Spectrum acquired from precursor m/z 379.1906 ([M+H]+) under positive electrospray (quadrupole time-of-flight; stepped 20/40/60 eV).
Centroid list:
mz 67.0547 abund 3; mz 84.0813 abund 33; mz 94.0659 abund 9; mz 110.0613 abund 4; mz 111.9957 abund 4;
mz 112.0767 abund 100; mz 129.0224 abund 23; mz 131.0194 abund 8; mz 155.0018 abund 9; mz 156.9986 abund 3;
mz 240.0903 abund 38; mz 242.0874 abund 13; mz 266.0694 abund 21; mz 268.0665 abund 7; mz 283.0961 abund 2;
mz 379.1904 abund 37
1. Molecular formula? C19H27ClN4O2
2. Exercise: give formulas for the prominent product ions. 266.0694 C12H13ClN3O2+; 240.0903 C11H15ClN3O+; 155.0018 C6H4ClN2O+; 129.0224 C5H6ClN2+; 112.0767 C6H10NO+; 111.9957 C5H3ClN+; 94.0659 C6H8N+; 84.0813 C5H10N+
3. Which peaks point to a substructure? 84.0813 = tetrahydropyridinium (piperidine type)
4. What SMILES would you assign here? CC1CCC(NC(=O)N2CCC(C(=O)Nc3ccc(Cl)cn3)CC2)CC1
